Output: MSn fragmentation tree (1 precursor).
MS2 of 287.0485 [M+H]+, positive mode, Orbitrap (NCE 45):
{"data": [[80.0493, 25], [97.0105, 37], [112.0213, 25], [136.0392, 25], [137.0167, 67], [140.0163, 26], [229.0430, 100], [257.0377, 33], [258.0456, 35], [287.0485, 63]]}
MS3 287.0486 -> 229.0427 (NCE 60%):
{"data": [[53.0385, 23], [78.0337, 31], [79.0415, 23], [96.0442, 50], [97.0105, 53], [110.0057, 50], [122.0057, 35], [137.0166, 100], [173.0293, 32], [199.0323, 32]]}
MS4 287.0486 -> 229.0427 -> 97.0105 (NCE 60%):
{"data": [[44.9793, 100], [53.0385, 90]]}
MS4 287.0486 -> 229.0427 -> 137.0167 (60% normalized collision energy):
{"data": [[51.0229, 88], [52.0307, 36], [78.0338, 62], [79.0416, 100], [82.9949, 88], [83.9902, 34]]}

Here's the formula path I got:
C14H11N2O3S+ -(C2H2O2)-> C12H9N2OS+ -(C6H4O)-> C6H5N2S+
Formula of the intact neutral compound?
C14H10N2O3S
Report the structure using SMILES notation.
n1c(-c2ccoc2)csc1Nc1ccc2c(c1)OCO2
